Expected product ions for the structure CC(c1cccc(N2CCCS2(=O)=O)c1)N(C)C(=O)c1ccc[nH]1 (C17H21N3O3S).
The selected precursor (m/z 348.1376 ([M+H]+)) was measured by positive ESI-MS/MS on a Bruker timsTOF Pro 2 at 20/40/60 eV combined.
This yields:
strong (>30%): 125.0718 [C6H9N2O+] 132.0816 [C9H10N+] 224.0746 [C11H14NO2S+]
medium (5-30%): 68.0499 [C4H6N+] 94.0293 [C5H4NO+] 104.0500 [C7H6N+] 105.0702 [C8H9+] 115.0548 [C9H7+] 117.0579 [C8H7N+] 130.0657 [C9H8N+] 143.0740 [C10H9N+] 158.0970 [C11H12N+] 226.0723 348.1384 [C17H22N3O3S+]
weak (<5%): 103.0551 [C8H7+] 104.0625 [C8H8+]
